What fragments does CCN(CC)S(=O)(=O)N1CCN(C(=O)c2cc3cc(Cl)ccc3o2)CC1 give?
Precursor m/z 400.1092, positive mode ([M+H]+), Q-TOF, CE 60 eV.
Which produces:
68.050 6
72.082 3
79.981 9
83.061 5
84.069 4
108.012 5
123.000 74
136.043 3
165.011 2
178.990 100
CCS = 192.6
